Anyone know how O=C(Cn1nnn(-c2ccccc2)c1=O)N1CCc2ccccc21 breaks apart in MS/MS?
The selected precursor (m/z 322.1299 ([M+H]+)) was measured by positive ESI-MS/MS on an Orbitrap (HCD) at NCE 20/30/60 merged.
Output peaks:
    203.081: 100
    147.055: 34
    132.080: 32 (C9H10N+)
    146.060: 30 (C9H8NO+)
    119.072: 29 (C8H9N+)
    120.080: 28 (C8H10N+)
    118.065: 16 (C8H8N+)
    322.130: 15 (C17H16N5O2+)
    119.036: 8
    119.060: 6
    56.013: 5 (C2H2NO+)
    95.049: 5
    65.038: 4
    128.049: 4 (C9H6N+)
    120.044: 4 (C7H6NO+)
    175.086: 4
